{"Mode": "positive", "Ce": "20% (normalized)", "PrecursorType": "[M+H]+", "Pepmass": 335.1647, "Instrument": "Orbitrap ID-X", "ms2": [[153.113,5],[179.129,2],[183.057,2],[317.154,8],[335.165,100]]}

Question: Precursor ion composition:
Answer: C15H23N6OS+
Question: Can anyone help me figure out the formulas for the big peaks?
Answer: 317.154 C15H21N6S+, 153.113 C7H13N4+
Question: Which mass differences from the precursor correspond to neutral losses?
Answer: H2O (water) to 317.154
Question: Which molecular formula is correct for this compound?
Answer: C15H22N6OS
Question: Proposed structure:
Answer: CCNc1cc(NCCNC(=O)c2sc(C)nc2C)nc(C)n1
